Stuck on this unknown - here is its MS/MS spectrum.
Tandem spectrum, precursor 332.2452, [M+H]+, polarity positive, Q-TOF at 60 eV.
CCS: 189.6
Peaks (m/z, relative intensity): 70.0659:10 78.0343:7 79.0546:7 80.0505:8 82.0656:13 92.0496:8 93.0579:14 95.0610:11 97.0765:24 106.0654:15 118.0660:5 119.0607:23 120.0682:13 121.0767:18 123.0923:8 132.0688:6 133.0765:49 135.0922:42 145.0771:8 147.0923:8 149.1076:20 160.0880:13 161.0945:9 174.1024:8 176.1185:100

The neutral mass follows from [M+H]+ as 332.2452 - 1.0073 = 331.2379 Da.
Note: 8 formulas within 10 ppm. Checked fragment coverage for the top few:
C15H30FN5O2 -1.3 ppm, 25%
C18H29N5O +2.2 ppm, 100%
C16H34N3O2P -2.8 ppm, 25%
C17H34ClN3O -3.4 ppm, 10%
C15H33N5OS -8.0 ppm, 21%
Formula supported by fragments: C18H29N5O, +2.2 ppm, RDBE 7.
Interpretation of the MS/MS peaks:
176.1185 C10H14N3+, loss of C8H16N2O
149.1076 C9H13N2+, loss of C9H17N3O
135.0922 C8H11N2+, loss of C10H19N3O
133.0765 C8H9N2+, loss of C10H21N3O
121.0767 C7H9N2+, loss of C11H21N3O
119.0607 C7H7N2+, loss of C11H23N3O
97.0765 C5H9N2+, loss of C13H21N3O
Observed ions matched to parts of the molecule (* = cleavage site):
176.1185 *c1cccc(N2CCN(C)CC2)n1
97.0765 *N1CCN(C)CC1
These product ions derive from CN1CCN(c2cccc(C(=O)NCC(C3CC3)N(C)C)n2)CC1, molecular formula C18H29N5O.
